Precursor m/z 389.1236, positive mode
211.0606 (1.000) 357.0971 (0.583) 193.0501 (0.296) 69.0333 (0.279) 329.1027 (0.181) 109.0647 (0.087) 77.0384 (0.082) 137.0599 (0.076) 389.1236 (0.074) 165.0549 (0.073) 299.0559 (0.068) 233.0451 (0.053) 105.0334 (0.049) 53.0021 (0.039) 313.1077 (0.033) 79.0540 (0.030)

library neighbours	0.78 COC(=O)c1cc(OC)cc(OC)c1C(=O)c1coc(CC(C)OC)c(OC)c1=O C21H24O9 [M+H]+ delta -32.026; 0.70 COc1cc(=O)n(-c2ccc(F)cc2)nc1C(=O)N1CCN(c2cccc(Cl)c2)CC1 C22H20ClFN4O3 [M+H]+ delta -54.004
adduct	[M+H]+
candidate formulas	C15H24Cl2F6 (+1.0 ppm), C16H25ClN4OS2 (+1.3 ppm), C20H20O8 (+1.3 ppm), C13H17F5N4O4 (-1.7 ppm), C17H12N10O2 (+4.8 ppm); 76 CHNOPSFCl formulas within 5 ppm
formula	C20H20O8
fragments	357.0971 C19H17O7+; 211.0606 C10H11O5+; 193.0501 C10H9O4+
smiles	O=C(c1c(OC)cc(OC)cc1C(=O)OC)c1coc(C=CC)c(OC)c1=O
name	3-O-methylfunicone
reported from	Talaromyces pinophilus
instrument	Orbitrap ID-X
collision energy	NCE 20/30/60 merged
